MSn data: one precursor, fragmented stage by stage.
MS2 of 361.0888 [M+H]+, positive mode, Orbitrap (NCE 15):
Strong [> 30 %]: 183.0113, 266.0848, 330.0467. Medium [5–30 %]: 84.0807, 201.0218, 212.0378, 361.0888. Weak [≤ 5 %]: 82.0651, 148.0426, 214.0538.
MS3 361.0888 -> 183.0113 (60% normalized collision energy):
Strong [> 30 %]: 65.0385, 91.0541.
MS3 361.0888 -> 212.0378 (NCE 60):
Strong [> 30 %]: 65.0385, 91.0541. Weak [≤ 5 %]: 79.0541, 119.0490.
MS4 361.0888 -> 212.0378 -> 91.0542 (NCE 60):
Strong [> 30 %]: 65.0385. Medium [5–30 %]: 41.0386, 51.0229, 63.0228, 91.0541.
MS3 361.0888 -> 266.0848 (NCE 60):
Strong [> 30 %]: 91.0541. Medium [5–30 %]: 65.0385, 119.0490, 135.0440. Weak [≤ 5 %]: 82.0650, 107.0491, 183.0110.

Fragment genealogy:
C14H21N2O5S2+ -(C6H14N2O2S)-> C8H7O3S+
C14H21N2O5S2+ -(C5H11NO2S)-> C9H10NO3S+ -(C2H3NO3S)-> C7H7+
C14H21N2O5S2+ -(CH5NO2S)-> C13H16NO3S+
Formula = C14H20N2O5S2
Smiles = CNS(=O)(=O)C1CCN(S(=O)(=O)c2cccc3c2OCC3)CC1
